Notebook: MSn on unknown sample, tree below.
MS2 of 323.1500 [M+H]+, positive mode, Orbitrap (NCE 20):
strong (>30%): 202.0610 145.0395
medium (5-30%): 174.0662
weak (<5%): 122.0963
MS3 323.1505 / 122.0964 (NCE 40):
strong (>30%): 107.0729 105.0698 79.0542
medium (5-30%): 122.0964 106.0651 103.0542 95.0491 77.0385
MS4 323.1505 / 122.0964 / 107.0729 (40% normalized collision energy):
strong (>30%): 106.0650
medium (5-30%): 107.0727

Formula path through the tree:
C18H19N4O2+, minus C10H7N3O2 gives C8H12N+, minus CH3 gives C7H9N+
Formula: C18H18N4O2
Name: N-(2,6-dimethylphenyl)-2-[(1H-indazol-5-yl)formamido]acetamide
Smiles: c1n[nH]c2ccc(C(=O)NCC(=O)Nc3c(C)cccc3C)cc12
